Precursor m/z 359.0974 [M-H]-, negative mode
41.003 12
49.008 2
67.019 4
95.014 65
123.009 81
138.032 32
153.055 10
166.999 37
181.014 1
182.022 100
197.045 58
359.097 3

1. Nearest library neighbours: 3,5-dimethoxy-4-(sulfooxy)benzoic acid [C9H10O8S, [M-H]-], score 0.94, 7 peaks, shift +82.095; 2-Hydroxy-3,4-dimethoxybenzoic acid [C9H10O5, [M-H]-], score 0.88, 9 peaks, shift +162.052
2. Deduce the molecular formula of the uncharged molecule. C15H20O10
3. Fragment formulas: 197.045 C9H9O5-; 182.022 C8H6O5-; 153.055 C8H9O3-; 138.032 C7H6O3-; 123.009 C6H3O3-; 95.014 C5H3O2-; 67.019 C4H3O-; 41.003 C2HO-
4. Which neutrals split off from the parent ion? C6H10O5 (an anhydrohexose) to 197.045
5. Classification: Phenylpropanoids and polyketides / Tannins
6. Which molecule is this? Glucosyringic acid
7. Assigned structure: COc1cc(C(=O)O)cc(OC)c1OC1OC(CO)C(O)C(O)C1O
8. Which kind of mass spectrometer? Orbitrap ID-X, MSn scans merged into one pseudo-MS2
9. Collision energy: merged NCE 20/30/40/60
